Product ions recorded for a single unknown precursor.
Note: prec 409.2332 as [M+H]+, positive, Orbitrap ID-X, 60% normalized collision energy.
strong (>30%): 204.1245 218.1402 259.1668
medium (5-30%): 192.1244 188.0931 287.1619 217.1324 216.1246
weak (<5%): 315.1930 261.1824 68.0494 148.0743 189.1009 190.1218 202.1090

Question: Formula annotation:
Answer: C22H28N6O2
Question: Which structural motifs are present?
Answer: amide; aniline nitrogen; benzene ring; piperazine; pyrimidine
Question: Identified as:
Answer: 1-(4-{3-METHYL-5-PROPYL-[1,2,4]TRIAZOLO[4,3-A]PYRIMIDIN-7-YL}PIPERAZIN-1-YL)-2-PHENOXYPROPAN-1-ONE
Question: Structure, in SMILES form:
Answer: CCCc1cc(N2CCN(C(=O)C(C)Oc3ccccc3)CC2)nc2nnc(C)n12
